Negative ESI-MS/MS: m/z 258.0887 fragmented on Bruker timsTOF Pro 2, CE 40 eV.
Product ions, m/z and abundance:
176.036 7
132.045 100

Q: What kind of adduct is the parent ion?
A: [M-H]-
Q: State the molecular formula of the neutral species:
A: C13H13N3O3
Q: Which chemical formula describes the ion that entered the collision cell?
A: C13H12N3O3-
Q: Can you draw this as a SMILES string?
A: Cc1cc(C(=O)O)ccc1NC(=O)c1ccnn1C
